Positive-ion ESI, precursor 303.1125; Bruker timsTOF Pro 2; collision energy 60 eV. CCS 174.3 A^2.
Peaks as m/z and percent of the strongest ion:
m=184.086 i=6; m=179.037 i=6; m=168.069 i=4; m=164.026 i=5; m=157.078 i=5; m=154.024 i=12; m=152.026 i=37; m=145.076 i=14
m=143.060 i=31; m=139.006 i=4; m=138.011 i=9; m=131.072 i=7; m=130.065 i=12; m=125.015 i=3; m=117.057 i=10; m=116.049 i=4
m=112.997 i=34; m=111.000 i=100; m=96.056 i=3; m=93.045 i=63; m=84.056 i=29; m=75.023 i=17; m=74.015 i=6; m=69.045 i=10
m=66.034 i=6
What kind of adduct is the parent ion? [M+H]+. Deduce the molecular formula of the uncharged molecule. C14H15ClN6. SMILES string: Cc1c(NCc2ncnn2C)cnn1-c1cccc(Cl)c1.
